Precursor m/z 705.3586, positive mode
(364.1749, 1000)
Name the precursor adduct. [2M+Na]+. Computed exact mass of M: 341.1852. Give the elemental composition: C18H23N5O2. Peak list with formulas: 364.1749 C18H23N5NaO2+. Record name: N-[1-(1-benzyl-1H-pyrazol-4-yl)ethyl]-5-oxo-1,4-diazepane-1-carboxamide. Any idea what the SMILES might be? CC(NC(=O)N1CCNC(=O)CC1)c1cnn(Cc2ccccc2)c1. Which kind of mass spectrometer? Bruker timsTOF Pro 2. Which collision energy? 20/40/60 eV combined. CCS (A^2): 249.4.
